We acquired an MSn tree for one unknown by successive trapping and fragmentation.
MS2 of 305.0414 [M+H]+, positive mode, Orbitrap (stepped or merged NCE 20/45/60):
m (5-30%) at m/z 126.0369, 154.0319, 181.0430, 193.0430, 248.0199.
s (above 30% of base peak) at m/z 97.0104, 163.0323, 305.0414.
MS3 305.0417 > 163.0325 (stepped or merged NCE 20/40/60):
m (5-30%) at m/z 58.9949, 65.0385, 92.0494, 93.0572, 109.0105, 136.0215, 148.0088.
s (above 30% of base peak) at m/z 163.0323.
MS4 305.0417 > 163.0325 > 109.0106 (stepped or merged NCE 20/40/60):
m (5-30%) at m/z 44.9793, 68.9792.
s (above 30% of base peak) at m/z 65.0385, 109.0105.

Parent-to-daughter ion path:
C14H13N2O2S2+ -(C6H6O2S)-> C8H7N2S+ -(C2H2N2)-> C6H5S+
FORMULA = C14H12N2O2S2
SMILES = Cc1sc2ncn(CC(=O)c3cccs3)c(=O)c2c1C
NAME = 5,6-dimethyl-3-[2-oxo-2-(2-thienyl)ethyl]thieno[2,3-d]pyrimidin-4(3H)-one
